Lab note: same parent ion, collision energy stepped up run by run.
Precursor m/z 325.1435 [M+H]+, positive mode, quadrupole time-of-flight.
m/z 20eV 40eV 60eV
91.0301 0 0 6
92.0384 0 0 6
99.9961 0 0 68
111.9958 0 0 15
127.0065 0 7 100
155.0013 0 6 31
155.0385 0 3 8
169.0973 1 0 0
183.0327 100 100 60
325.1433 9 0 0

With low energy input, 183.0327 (C8H8ClN2O+) is the prominent product ion; with high energy input, 127.0065 (C5H4ClN2+) is.
Q: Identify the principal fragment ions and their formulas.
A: 183.0327 C8H8ClN2O+; 155.0013 C6H4ClN2O+; 127.0065 C5H4ClN2+; 111.9958 C5H3ClN+
Q: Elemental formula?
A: C15H21ClN4O2
Q: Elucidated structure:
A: CCNc1ncc(C(=O)N2CCCC(NC(C)=O)C2)cc1Cl
